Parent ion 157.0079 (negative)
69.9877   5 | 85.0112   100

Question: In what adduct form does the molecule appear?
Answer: [M-H]-
Question: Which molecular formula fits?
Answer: C5H6N2O2S
Question: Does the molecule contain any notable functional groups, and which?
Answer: carboxylic acid
Question: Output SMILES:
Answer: CCc1nnsc1C(=O)O
Question: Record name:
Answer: 4-ethyl-1,2,3-thiadiazole-5-carboxylic acid
Question: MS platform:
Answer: Orbitrap ID-X
Question: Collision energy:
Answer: NCE 20%
